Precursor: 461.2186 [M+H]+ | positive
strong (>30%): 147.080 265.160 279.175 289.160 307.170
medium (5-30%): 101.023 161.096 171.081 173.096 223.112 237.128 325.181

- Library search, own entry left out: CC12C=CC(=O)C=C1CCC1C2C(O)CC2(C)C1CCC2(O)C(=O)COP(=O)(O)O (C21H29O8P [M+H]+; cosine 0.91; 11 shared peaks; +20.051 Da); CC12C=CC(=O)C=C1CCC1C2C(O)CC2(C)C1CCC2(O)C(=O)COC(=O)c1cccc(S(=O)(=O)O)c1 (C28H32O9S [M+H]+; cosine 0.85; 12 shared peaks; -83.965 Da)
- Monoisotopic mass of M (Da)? 460.2097
- Composition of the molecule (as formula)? C25H32O8
- Exercise: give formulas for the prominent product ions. 325.181 C21H25O3+, 307.170 C21H23O2+, 289.160 C21H21O+, 279.175 C20H23O+, 265.160 C19H21O+, 171.081 C12H11O+, 147.080 C10H11O+, 101.023 C4H5O3+
- What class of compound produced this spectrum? Pregnane steroids
- Identify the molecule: Prednisolone hemisuccinate
- Best-matching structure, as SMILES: CC12C=CC(=O)C=C1CCC1C2C(O)CC2(C)C1CCC2(O)C(=O)COC(=O)CCC(=O)O
- Which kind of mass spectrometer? Orbitrap ID-X
- Which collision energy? NCE 20%
